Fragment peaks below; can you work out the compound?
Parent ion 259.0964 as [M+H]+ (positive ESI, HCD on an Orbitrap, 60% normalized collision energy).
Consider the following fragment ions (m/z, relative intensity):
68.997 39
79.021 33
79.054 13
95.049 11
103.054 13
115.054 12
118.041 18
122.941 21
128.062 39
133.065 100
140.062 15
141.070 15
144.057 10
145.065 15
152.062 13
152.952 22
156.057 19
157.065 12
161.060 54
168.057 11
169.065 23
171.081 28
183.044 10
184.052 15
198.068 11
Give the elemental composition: C15H14O4. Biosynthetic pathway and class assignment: Shikimates and Phenylpropanoids; Styrylpyrones; Kavalactones and derivatives. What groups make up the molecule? methoxy, benzene ring. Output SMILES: COc1ccc(C=Cc2cc(OC)cc(=O)o2)cc1. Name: Yangonin. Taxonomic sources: Piper methysticum, Piper majusculum.
